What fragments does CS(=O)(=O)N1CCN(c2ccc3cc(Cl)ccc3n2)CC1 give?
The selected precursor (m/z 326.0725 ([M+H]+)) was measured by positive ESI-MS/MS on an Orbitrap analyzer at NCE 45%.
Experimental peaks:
mz	Int. (%)
68.049	3
69.057	2
178.029	14
179.037	100
191.037	14
192.045	3
203.037	4
205.053	8
217.053	3
246.079	2
326.072	19
